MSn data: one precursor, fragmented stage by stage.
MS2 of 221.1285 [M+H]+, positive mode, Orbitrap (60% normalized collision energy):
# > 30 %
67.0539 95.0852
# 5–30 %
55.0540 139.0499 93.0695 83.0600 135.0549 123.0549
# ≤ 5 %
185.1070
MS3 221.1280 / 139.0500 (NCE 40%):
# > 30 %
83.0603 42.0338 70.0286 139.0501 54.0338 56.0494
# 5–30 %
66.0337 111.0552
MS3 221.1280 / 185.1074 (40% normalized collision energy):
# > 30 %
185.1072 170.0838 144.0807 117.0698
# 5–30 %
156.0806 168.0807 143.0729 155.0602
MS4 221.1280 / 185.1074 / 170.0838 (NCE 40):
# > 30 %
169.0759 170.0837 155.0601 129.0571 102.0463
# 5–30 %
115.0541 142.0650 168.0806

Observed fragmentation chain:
C12H17N2O2+, minus C6H10 gives C6H7N2O2+
C12H17N2O2+, minus H4O2 gives C12H13N2+, minus CH3 gives C11H10N2+
FORMULA	C12H16N2O2
SMILES	Cn1cc(C(=O)O)c(C2CC3CCC2C3)n1
